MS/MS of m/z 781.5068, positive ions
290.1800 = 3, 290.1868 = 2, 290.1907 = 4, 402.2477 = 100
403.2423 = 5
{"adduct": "[2M+Na]+", "neutral_mass": "379.2583", "formula": "C19H33N5O3", "precursor_ion": "C38H66N10NaO6+", "fragments": "402.2477 C19H33N5NaO3+", "smiles": "CC(C)c1noc(C(NC2CCN(C(=O)N(C)C)CC2)C2CCOCC2)n1", "instrument": "Bruker timsTOF Pro 2", "collision_energy": "40 eV", "ccs": "279.4"}
